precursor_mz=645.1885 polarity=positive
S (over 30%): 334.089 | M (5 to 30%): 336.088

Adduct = [2M+Na]+
Formula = C15H18FNO3S
Instrument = Bruker timsTOF Pro 2
Collision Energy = 20/40/60 eV combined
Ccs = 250.3
